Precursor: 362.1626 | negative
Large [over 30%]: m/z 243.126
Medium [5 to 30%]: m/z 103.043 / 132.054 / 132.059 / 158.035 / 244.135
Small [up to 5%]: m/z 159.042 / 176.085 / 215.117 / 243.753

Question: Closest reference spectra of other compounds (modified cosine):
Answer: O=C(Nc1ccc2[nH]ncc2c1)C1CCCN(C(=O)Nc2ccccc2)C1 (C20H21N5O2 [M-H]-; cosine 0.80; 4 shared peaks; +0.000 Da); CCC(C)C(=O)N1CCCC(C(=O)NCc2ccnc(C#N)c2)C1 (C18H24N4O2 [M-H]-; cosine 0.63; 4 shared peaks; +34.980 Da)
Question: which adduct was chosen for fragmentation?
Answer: [M-H]-
Question: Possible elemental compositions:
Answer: C20H21N5O2 (+1.0 ppm), C17H25ClF3N3 (+2.7 ppm), C10H24F3N7O2S (+9.5 ppm); 56 CHNOPSFCl formulas within 10 ppm
Question: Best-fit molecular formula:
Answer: C20H21N5O2
Question: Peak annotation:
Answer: 243.126 C13H15N4O-, 158.035 C8H4N3O-, 103.043 C7H5N-
Question: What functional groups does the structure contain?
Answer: amide; urea; benzene ring; piperidine; pyrazole
Question: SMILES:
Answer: O=C(Nc1ccc2[nH]ncc2c1)C1CCN(C(=O)Nc2ccccc2)CC1
Question: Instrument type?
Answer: Bruker timsTOF Pro 2
Question: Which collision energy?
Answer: 40 eV
Question: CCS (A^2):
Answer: 204.7
